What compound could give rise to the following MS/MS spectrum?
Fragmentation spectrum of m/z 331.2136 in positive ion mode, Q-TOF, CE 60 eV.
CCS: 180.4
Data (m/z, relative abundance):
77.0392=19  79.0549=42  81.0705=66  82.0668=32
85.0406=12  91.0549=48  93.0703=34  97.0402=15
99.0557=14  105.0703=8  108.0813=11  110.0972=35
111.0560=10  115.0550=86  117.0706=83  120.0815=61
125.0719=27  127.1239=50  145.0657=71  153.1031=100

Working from [M+H]+: M = 331.2136 - 1.0073 = 330.2063 Da.
Candidates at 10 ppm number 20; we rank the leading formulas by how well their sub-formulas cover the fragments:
C18H26N4O2 +2.3 ppm, 96%
C11H23FN10O +6.9 ppm, 77%
C15H27FN4O3 -1.2 ppm, 67%
C16H31N2O3P -2.7 ppm, 67%
Taking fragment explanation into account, C18H26N4O2 ranks highest (+2.3 ppm; RDBE 8).
Product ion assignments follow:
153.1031 C8H13N2O+, loss of C10H14N2O
145.0657 C10H9O+, loss of C8H18N4O
117.0706 C9H9+, loss of C9H18N4O2
115.0550 C9H7+, loss of C9H20N4O2
81.0705 C6H9+, loss of C12H18N4O2
Portions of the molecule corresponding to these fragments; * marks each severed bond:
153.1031 *C(=O)N1C2CCNCC1CC2
145.0657 *C(=O)CC(*)c1ccccc1C
117.0706 *CC(*)c1ccccc1C
115.0550 *CC(*)c1ccccc1C
Structure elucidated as Cc1ccccc1C(CC(=O)N1C2CCNCC1CC2)NC(N)=O; its formula is C18H26N4O2.
